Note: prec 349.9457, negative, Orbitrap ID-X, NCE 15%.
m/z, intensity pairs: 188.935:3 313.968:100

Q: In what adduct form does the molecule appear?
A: [M+Cl]-
Q: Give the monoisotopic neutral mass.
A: 314.9767
Q: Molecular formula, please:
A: C9H7BrFN5O2
Q: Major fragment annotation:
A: 313.968 C9H6BrFN5O2-
Q: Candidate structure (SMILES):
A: Nc1nonc1C(=Nc1ccc(F)c(Br)c1)NO
Q: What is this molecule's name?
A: IDO-IN-1
